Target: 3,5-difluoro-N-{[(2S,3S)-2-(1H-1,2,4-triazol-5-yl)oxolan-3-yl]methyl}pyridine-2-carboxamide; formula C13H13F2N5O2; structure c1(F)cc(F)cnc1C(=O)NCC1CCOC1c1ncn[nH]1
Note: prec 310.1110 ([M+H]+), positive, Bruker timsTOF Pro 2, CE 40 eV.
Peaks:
strong (>30%): 142.010 [C6H2F2NO+] 122.072 [C6H8N3+] 114.015 [C5H2F2N+]
medium (5-30%): 152.082 [C7H10N3O+] 134.072 124.088 171.037 [C7H5F2N2O+] 140.082 [C6H10N3O+] 83.050 [C5H7O+] 95.061 110.072 [C5H8N3+] 82.041
weak (<5%): 96.020 78.035 96.056 160.021 132.026 120.056
Ion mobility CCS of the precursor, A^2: 166.5
